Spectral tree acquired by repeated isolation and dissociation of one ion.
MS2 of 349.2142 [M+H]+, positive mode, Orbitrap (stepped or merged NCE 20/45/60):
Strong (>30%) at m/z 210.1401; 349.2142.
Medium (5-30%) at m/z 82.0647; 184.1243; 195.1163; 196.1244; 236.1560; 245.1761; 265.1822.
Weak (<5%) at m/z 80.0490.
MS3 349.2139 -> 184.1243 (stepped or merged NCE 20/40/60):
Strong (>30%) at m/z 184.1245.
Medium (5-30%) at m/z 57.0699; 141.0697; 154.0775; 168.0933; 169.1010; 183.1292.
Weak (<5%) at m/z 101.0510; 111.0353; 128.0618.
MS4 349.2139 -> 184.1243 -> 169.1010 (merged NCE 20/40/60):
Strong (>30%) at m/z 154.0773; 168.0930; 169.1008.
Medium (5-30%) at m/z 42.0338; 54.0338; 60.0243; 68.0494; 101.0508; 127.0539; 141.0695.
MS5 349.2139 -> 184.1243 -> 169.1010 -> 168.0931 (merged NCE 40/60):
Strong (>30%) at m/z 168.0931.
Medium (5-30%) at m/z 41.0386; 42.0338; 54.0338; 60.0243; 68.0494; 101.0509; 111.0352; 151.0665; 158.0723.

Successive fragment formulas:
C17H26FN6O+ -(C8H11N3O)-> C9H15FN3+ -(CH3)-> C8H12FN3+ -(H)-> C8H11FN3+
formula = C17H25FN6O
smiles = Cc1nc(CN2CCN(c3nc(C(C)(C)C)nc(C)c3F)CC2)no1
